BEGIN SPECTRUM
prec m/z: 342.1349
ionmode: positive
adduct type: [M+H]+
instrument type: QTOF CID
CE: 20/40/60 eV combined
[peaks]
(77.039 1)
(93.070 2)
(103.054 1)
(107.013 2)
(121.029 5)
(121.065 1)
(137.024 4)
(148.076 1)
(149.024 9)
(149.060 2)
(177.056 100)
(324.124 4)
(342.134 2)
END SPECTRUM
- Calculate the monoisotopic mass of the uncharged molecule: 341.1263
- State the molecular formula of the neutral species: C19H19NO5
- What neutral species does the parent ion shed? H2O (water) to 324.124
- Candidate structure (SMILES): O=C(NCC(C(=O)O)c1ccccc1)c1ccc2c(c1)OCCCO2
